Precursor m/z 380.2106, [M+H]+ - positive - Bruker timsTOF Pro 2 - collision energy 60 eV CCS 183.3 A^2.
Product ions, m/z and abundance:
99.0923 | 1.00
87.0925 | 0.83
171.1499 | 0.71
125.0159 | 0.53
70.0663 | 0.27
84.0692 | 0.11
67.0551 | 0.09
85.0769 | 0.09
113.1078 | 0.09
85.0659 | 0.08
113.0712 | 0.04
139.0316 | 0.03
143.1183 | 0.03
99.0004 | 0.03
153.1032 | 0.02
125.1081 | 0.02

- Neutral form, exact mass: 379.2027
- Elemental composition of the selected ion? C20H31ClN3O2+
- Fragment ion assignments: 171.1499 C9H19N2O+, 125.0159 C7H6Cl+, 99.0923 C5H11N2+, 87.0925 C4H11N2+, 70.0663 C4H8N+
- Peak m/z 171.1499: C9H19N2O+
- What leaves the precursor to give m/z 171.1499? C11H12ClNO
- Are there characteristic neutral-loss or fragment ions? 125.0159 = chlorobenzyl
- Molecular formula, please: C20H30ClN3O2
- Count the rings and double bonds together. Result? 7
- Which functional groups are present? tertiary amine; urea; benzene ring; piperazine; aryl chloride
- Compound: N-[2-(4-chlorophenyl)-2-methylpropyl]-4-(oxan-4-yl)piperazine-1-carboxamide
- SMILES: CC(C)(CNC(=O)N1CCN(C2CCOCC2)CC1)c1ccc(Cl)cc1
